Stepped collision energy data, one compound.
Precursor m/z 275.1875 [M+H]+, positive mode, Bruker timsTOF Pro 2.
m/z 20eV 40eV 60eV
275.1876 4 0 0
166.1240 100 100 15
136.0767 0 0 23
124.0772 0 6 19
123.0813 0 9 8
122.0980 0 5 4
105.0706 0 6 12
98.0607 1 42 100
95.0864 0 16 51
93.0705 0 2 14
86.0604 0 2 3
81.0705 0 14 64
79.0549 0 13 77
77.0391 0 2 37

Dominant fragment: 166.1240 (C10H16NO+) at low energy, 98.0607 (C5H8NO+) at high energy.
- Assign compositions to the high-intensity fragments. 166.1240 C10H16NO+, 136.0767 C8H10NO+, 124.0772 C7H10NO+, 105.0706 C8H9+, 98.0607 C5H8NO+, 95.0864 C7H11+, 93.0705 C7H9+, 81.0705 C6H9+
- what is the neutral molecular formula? C15H22N4O
- What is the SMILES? O=C(NCCn1cnnc1C1CC1)C1CC12CCCC2
